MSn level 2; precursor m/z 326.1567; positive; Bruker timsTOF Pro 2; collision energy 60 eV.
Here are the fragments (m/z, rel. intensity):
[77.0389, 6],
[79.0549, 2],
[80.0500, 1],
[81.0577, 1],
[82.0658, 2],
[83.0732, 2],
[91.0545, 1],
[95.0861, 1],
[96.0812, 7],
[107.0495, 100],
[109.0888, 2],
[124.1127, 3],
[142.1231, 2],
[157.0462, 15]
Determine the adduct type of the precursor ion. [M+H]+. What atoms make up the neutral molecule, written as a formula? C17H21F2NO3. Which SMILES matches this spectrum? O=C(Cc1ccc(OC(F)F)cc1)N1CCC2(CCCOC2)C1.
